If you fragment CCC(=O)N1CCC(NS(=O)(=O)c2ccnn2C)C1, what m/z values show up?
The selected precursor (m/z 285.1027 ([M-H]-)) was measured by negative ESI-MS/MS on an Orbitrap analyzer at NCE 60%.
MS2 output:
54.034 <41%> 63.962 <70%> 64.970 <48%> 77.965 <84%> 81.045 <100%>
86.061 <31%> 93.034 <7%> 96.056 <14%> 145.007 <28%> 160.018 <87%>
200.050 <10%> 229.075 <18%>
